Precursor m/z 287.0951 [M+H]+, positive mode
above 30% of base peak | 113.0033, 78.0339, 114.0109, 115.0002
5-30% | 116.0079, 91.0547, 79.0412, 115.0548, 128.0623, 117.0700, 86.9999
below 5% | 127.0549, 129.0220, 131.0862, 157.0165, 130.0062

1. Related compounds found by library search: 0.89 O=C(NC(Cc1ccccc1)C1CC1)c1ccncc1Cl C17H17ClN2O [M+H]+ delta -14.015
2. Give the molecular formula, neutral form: C16H15ClN2O
3. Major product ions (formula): 128.0623 C10H8+; 127.0549 C10H7+; 117.0700 C9H9+; 115.0548 C9H7+; 114.0109 C5H5ClN+; 91.0547 C7H7+; 79.0412 C5H5N+; 78.0339 C5H4N+
4. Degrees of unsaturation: 10
5. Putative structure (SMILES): O=C(NCC1CCc2ccccc21)c1ccncc1Cl
6. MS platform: Bruker timsTOF Pro 2
7. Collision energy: 60 eV
8. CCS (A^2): 169.1
